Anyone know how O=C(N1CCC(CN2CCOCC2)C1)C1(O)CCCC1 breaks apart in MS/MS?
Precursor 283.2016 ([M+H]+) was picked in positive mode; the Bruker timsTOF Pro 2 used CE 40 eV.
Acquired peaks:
weak (≤ 5 %): m/z 140.108 265.192
medium (5–30 %): m/z 84.082 85.066 171.150 197.129
strong (> 30 %): m/z 95.050 100.076
